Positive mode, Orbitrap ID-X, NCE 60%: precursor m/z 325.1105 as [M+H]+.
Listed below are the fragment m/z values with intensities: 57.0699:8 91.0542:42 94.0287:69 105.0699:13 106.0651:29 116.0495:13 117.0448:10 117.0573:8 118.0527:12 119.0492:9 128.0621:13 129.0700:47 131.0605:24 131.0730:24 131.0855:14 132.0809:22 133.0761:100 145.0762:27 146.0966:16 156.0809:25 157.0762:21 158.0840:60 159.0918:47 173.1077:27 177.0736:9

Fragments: 131.0855 C10H11+, 57.0699 C4H9+
Formula: C17H16N4OS
Groups: benzene ring, furan
Smiles: CC(C)(C)c1ccc(-c2nn3c(-c4ccco4)nnc3s2)cc1
Name: 6-(4-tert-butylphenyl)-3-(2-furyl)[1,2,4]triazolo[3,4-b][1,3,4]thiadiazole
